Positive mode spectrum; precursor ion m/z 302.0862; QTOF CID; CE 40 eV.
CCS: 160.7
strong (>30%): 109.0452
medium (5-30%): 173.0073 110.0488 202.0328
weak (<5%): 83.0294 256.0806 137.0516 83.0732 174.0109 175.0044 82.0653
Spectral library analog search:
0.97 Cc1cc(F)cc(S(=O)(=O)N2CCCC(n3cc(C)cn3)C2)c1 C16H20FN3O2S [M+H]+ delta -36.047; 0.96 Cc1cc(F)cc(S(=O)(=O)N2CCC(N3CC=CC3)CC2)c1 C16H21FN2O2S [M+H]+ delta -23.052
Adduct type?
[M+H]+
Based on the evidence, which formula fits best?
C13H16FNO4S
Ion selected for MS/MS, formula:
C13H17FNO4S+
Top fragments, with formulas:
202.0328 C8H9FNO2S+, 173.0073 C7H6FO2S+, 109.0452 C7H6F+
Class-specific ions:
109.0452 = fluorobenzyl
Functional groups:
carboxylic acid; sulfonamide; benzene ring; piperidine; aryl fluoride
Connectivity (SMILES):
Cc1cc(F)cc(S(=O)(=O)N2CCCC(C(=O)O)C2)c1
Chemical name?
(3R)-1-(3-fluoro-5-methylbenzenesulfonyl)piperidine-3-carboxylic acid
